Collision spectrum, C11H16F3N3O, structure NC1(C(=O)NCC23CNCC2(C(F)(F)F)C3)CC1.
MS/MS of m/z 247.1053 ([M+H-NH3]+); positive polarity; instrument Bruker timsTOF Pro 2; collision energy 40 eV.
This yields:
#ProductMz|height|ion
93.058|34|
115.037|49|
142.046|16|C7H6F2N+
142.054|15|
150.072|11|
161.046|70|C7H6F3N+
162.053|100|C7H7F3N+
164.067|10|
Ion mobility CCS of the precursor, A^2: 142.5
